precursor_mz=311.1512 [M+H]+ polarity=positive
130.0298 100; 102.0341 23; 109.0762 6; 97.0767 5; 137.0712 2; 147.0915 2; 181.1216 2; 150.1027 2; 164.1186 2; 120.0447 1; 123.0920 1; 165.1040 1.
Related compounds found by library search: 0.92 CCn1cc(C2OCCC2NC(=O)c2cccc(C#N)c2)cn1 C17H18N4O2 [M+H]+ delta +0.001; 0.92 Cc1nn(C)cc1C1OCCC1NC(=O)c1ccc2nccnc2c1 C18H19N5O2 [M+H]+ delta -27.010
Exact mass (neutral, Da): 310.1430
Formula: C17H18N4O2
Determine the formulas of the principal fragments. 130.0298 C8H4NO+, 109.0762 C6H9N2+, 102.0341 C7H4N+, 97.0767 C5H9N2+
Groups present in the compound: amide, nitrile, benzene ring, pyrazole
Enter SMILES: Cc1c(C2OCCC2NC(=O)c2ccc(C#N)cc2)cnn1C
MS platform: Bruker timsTOF Pro 2
Energy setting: 40 eV
CCS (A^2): 182.0
